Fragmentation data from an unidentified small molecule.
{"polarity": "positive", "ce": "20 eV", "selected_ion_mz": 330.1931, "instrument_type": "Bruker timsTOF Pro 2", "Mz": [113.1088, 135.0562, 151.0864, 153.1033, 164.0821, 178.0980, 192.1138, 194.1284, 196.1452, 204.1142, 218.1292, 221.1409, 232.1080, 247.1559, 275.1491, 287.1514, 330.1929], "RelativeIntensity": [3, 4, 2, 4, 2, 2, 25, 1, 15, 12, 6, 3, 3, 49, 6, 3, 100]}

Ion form [M+H]+; neutral M computed as 330.1931 - 1.0073 = 329.1858.
Accurate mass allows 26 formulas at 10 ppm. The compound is C17H23N5O2 (+2.0 ppm, 9 rings plus double bonds).
Breaking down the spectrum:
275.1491 C14H19N4O2+, loss of C3H5N
247.1559 C13H19N4O+, loss of C4H5NO
232.1080 C12H14N3O2+, loss of C5H10N2
218.1292 C12H16N3O+, loss of C5H8N2O
204.1142 C11H14N3O+, loss of C6H10N2O
196.1452 C10H18N3O+, loss of C7H6N2O
192.1138 C10H14N3O+, loss of C7H10N2O
153.1033 C8H13N2O+, loss of C9H11N3O
135.0562 C7H7N2O+, loss of C10H17N3O
Fragment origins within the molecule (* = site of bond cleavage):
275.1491 *C(=O)CN1CCCN(C(=O)c2n[nH]c3c2CCC3)CC1
247.1559 *CN1CCCN(C(=O)c2n[nH]c3c2CCC3)CC1
218.1292 *CCCN(CC*)C(=O)c1n[nH]c2c1CCC2
196.1452 *N1CCCN(CC(=O)NCC#C)CC1
The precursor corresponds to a C17H23N5O2 species with structure C#CCNC(=O)CN1CCCN(C(=O)c2n[nH]c3c2CCC3)CC1.
